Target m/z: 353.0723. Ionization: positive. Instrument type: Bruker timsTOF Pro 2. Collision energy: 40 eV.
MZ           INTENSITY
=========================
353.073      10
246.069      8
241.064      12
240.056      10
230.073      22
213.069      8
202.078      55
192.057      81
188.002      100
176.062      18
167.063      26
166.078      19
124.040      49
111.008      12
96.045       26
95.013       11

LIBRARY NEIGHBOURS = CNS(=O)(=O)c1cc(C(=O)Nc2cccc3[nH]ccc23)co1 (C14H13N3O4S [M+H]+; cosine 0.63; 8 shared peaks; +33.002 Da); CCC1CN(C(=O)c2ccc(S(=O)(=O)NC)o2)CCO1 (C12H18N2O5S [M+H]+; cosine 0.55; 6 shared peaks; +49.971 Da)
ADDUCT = [M+H]+
CANDIDATE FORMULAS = C14H13FN4O4S (+2.5 ppm), C18H18Cl2O3 (+4.9 ppm), C15H14F2N4S2 (+6.3 ppm), C11H23ClFO5PS (-7.4 ppm); 135 CHNOPSFCl formulas within 10 ppm
FORMULA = C14H13FN4O4S
FRAGMENTS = 240.056 C13H7FN3O+, 230.073 C12H9FN3O+, 202.078 C11H9FN3+, 192.057 C9H7FN3O+, 188.002 C6H6NO4S+, 176.062 C9H7FN3+, 166.078 C8H9FN3+, 95.013 C5H3O2+
GROUPS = amide; sulfonamide; benzene ring; furan; imidazole; aryl fluoride
SMILES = CNS(=O)(=O)c1ccc(C(=O)Nc2nc3cc(F)ccc3n2C)o1
